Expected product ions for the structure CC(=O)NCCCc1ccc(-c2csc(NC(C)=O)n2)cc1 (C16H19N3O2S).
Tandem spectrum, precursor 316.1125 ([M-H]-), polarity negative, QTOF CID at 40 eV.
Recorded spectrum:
>30%	83.025 273.094 274.101
5-30%	272.088 232.081
<5%	201.053 175.047 201.102
CCS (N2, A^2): 183.5
